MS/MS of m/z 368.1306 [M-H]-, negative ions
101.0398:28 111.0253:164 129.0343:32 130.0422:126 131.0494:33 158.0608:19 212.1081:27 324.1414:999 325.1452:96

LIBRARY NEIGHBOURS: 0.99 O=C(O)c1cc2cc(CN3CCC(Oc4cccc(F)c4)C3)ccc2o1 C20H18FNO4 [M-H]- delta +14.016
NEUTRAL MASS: 369.1376
CANDIDATE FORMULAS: C15H28ClNO5S (+0.6 ppm), C21H20FNO4 (+0.7 ppm), C10H23ClF3N5O4 (-3.2 ppm), C15H22F3NO6 (-5.5 ppm); 84 CHNOPSFCl formulas within 10 ppm
FORMULA: C21H20FNO4
SMILES: O=C(O)c1cc2cc(CN3CCC(Oc4ccc(F)cc4)CC3)ccc2o1
INSTRUMENT: Bruker timsTOF Pro 2
COLLISION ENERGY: 20/40/60 eV combined
CCS: 208.6
